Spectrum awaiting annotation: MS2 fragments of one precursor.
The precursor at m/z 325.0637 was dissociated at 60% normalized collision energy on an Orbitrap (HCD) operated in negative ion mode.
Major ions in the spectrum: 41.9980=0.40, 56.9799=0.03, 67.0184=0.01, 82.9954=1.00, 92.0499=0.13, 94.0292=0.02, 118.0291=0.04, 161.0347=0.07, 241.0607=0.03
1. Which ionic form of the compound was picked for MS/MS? [M-H]-
2. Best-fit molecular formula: C17H14N2O3S
3. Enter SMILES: O=C(NCc1ccco1)c1cccc(NC(=O)c2cccs2)c1
